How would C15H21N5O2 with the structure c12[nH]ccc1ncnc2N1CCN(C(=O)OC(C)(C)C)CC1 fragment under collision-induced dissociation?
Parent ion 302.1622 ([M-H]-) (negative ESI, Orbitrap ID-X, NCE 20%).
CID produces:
strong (>30%): 302.161
medium (5-30%): 202.109
weak (<5%): 41.998 228.088
